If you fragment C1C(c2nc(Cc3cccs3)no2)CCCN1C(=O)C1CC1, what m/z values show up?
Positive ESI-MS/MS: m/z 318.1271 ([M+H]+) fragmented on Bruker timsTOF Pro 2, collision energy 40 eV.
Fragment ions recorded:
[(97.011, 100) <C5H5S+>, (250.102, 20) <C12H16N3OS+>, (84.082, 16) <C5H10N+>, (139.033, 14) <C6H7N2S+>, (112.076, 11) <C6H10NO+>, (221.075, 6) <C11H13N2OS+>, (140.017, 3), (233.074, 3) <C12H13N2OS+>]
